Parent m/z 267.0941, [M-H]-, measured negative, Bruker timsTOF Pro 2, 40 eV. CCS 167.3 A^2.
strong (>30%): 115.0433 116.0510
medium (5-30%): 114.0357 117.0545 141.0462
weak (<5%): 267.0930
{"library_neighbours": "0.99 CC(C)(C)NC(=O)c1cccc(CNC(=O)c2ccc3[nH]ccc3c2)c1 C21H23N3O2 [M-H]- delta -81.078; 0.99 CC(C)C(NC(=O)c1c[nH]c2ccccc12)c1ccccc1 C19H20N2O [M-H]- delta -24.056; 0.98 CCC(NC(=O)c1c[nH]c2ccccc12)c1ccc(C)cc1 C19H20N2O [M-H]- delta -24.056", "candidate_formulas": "C8H15ClF2N6 (-0.4 ppm), C16H13FN2O (+0.7 ppm), C15H18ClFO (-6.1 ppm), C16H16N2S (-7.6 ppm); 24 CHNOPSFCl formulas within 10 ppm", "formula": "C16H13FN2O", "smiles": "O=C(NCc1ccc(F)cc1)c1ccc2cc[nH]c2c1"}
